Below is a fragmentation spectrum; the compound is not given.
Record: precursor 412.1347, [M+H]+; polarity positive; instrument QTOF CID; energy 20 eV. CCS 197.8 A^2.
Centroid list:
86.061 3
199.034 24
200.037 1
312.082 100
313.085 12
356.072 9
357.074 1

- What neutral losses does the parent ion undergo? C4H8 (butene) to 356.072, C5H8O2 (a Boc group, as isobutene + CO2) to 312.082
- Elemental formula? C18H22FN3O5S
- Write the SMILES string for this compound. COc1cc(F)cc2sc(NC(=O)C3COCCN3C(=O)OC(C)(C)C)nc12
